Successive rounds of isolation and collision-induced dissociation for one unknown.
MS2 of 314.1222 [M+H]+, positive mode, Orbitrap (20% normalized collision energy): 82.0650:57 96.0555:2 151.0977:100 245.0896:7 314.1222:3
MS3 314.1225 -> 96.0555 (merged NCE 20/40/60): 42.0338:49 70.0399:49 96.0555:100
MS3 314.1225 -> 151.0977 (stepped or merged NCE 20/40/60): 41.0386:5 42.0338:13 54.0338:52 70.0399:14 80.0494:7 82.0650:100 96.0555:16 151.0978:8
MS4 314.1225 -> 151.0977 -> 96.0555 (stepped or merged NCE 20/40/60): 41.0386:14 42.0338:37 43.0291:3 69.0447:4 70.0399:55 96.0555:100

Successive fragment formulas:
C13H15F3N5O+ -(C9H9F3N2O)-> C4H6N3+
C13H15F3N5O+ -(C6H4F3NO)-> C7H11N4+ -(C3H5N)-> C4H6N3+
Q: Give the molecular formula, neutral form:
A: C13H14F3N5O
Q: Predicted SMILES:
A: O(c1ccnc(C(F)(F)F)c1)C1CN(CCn2nccn2)C1
